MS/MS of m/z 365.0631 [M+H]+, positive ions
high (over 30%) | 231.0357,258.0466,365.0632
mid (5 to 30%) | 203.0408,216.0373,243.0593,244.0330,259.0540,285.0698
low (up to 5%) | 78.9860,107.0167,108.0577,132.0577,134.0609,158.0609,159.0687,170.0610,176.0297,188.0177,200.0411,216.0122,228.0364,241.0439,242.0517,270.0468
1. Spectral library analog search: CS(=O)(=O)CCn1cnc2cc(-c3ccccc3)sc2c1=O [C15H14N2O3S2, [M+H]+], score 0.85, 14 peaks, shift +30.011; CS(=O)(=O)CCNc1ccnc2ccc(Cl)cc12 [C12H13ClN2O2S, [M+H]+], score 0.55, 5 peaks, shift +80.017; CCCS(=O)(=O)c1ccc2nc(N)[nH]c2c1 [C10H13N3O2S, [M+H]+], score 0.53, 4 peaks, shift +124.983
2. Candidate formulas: C16H16N2O4S2 (+1.9 ppm), C14H21O5PS2 (-2.7 ppm), C10H14Cl2F4N6 (-9.6 ppm), C9H8ClF3N10O (+9.6 ppm), C13H18ClFN4OS2 (-10.0 ppm); 159 CHNOPSFCl formulas within 10 ppm
3. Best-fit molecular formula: C16H16N2O4S2
4. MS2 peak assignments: 285.0698 C15H13N2O2S+; 259.0540 C13H11N2O2S+; 258.0466 C13H10N2O2S+
5. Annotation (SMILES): COc1ccc(-c2cc3ncn(CCS(C)(=O)=O)c(=O)c3s2)cc1
6. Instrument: Bruker timsTOF Pro 2
7. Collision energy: stepped 20/40/60 eV
8. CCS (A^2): 184.6
